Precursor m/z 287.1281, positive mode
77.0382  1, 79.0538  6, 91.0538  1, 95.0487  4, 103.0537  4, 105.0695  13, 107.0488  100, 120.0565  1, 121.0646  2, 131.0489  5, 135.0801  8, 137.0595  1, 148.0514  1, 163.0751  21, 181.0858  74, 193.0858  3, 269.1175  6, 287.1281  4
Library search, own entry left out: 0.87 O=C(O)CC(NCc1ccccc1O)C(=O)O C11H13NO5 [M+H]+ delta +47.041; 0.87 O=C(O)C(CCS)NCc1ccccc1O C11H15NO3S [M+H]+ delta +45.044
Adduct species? [M+H]+
Neutral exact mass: 286.1205
Elemental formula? C17H18O4
Give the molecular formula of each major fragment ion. 181.0858 C10H13O3+; 163.0751 C10H11O2+; 107.0488 C7H7O+
Degrees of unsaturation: 9
Can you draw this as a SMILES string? COc1cccc(OC)c1C(=O)CCc1ccc(O)cc1
MS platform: Orbitrap ID-X
Energy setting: merged NCE 15/20/30/60
